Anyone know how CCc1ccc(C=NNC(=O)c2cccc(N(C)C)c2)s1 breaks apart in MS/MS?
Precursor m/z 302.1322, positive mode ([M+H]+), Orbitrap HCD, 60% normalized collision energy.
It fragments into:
42.0337 10 C2H4N+
62.0182 27
79.0538 18 C6H7+
106.0648 59 C7H8N+
107.0726 25 C7H9N+
111.0259 11 C6H7S+
120.0805 44 C8H10N+
121.0883 49 C8H11N+
122.0961 9 C8H12N+
123.0134 38 C6H5NS+
124.0754 26
134.0598 100 C8H8NO+
138.0369 36 C7H8NS+
138.0911 9
147.0551 19 C8H7N2O+
147.0914 45 C9H11N2+
148.0628 33 C8H8N2O+
148.0756 20 C9H10NO+
149.0708 22 C8H9N2O+
150.0785 52 C8H10N2O+
